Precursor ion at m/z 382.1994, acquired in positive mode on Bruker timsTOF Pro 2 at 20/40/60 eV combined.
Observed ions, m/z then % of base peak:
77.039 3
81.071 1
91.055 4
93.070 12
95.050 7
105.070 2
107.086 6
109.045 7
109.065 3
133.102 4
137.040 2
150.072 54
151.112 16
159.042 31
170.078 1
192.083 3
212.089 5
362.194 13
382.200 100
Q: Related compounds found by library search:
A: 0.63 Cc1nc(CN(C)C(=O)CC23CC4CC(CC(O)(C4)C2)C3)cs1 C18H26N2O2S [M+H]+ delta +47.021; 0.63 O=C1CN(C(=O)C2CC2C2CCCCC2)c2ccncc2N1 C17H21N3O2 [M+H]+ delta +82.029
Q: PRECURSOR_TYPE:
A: [M+H]+
Q: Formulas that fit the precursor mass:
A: C21H26F3NO2 (+1.5 ppm), C15H29ClFN5O3 (-5.7 ppm), C17H33Cl2N3O2 (-7.5 ppm), C20H32NO2PS (+7.8 ppm), C16H24F5N5 (-8.0 ppm); 56 CHNOPSFCl formulas within 10 ppm
Q: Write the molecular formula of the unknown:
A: C21H26F3NO2
Q: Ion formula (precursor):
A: C21H27F3NO2+
Q: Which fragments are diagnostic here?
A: 91.055 = benzyl/tropylium
Q: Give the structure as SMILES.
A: CN(Cc1ccccc1C(F)(F)F)C(=O)CC12CC3CC(CC(O)(C3)C1)C2
Q: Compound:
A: 2-(3-hydroxyadamantan-1-yl)-N-methyl-N-{[2-(trifluoromethyl)phenyl]methyl}acetamide
